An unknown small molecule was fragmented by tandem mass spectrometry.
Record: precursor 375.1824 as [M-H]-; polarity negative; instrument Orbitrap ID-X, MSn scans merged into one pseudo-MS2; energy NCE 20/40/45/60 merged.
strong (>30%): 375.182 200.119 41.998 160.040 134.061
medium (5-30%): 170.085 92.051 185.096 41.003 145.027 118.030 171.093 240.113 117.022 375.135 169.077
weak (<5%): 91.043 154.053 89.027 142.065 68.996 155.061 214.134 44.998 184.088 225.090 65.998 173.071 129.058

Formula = C22H24N4O2
Groups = amide; ketone; benzene ring; pyrazole
Smiles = N(C(=O)Cn1cc(-c2ccc(C)cc2)c(N(C)C)n1)c1cccc(C(C)=O)c1
